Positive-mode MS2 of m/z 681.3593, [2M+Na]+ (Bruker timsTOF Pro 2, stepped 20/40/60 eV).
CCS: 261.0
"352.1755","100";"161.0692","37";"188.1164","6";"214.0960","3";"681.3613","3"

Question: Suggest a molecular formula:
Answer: C17H23N5O2
Question: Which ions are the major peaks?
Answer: 352.1755 C17H23N5NaO2+, 214.0960 C10H13N3NaO+, 188.1164 C9H15N3Na+, 161.0692 C7H10N2NaO+
Question: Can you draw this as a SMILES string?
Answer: n1c(C)ccc(OC)c1NC(=O)NCc1ccn(C2CCCC2)n1
